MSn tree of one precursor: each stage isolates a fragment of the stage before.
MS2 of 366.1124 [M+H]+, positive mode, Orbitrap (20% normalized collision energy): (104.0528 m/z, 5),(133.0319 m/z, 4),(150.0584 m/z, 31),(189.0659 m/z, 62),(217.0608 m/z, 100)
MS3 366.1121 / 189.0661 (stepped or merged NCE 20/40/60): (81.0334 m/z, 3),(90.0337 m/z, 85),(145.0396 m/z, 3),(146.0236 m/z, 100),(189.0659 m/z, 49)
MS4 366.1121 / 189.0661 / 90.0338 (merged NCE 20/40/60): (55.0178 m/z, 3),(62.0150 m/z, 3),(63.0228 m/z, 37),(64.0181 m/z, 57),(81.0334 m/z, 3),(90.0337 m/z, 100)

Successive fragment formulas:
C16H20N3O5S+, minus C6H11NO3S gives C10H9N2O2+
- What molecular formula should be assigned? C16H19N3O5S
- Substance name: EiM07-17664
- Putative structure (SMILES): CSCCC(NC(=O)C(C)n1c(=O)[nH]c2ccccc2c1=O)C(=O)O
